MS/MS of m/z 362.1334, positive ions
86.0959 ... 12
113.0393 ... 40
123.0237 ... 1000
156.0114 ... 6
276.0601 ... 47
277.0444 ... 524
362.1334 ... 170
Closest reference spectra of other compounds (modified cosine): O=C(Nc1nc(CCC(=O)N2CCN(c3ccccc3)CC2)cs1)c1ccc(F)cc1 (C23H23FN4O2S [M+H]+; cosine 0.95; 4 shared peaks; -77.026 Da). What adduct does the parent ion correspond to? [M+H]+. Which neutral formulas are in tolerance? C18H20FN3O2S (+0.3 ppm), C13H23F4N3S2 (-2.3 ppm), C15H18F3N3O4 (+3.3 ppm), C14H29Cl2NO3S (+4.4 ppm); 43 CHNOPSFCl formulas within 5 ppm. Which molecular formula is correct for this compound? C18H20FN3O2S. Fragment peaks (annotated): 277.0444 C13H10FN2O2S+; 276.0601 C13H11FN3OS+; 123.0237 C7H4FO+. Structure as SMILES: O=C(Nc1nc(CCC(=O)NC2CCCC2)cs1)c1ccc(F)cc1. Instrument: Orbitrap ID-X. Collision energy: stepped or merged NCE 20/30/60.
